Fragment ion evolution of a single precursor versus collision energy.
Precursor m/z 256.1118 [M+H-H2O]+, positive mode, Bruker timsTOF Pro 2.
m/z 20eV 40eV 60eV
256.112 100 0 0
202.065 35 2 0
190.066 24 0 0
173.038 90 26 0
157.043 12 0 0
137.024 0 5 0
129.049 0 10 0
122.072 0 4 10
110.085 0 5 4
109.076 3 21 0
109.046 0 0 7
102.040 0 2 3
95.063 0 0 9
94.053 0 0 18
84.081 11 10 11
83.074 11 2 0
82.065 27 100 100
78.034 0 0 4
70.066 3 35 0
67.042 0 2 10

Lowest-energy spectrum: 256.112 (C11H18N3O2S+) on top. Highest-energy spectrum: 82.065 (C5H8N+) on top.
1. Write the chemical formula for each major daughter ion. 202.065 C7H12N3O2S+; 190.066 C6H12N3O2S+; 173.038 C6H9N2O2S+; 157.043 C6H9N2OS+; 109.076 C6H9N2+; 94.053 C5H6N2+; 84.081 C5H10N+; 83.074 C5H9N+
2. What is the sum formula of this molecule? C11H19N3O3S
3. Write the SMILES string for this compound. c1(S(=O)(=O)NCC(O)C2CC2)c[nH]c(C(C)C)n1
